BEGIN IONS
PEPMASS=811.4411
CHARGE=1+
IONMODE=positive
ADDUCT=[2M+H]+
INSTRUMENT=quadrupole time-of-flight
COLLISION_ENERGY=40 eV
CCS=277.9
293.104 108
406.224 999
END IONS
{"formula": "C23H27N5O2", "smiles": "c1c(C(=O)N2CC(C)CC(C)C2)ccc(C)c1NC(=O)c1cnc2c(cnn2C)c1"}
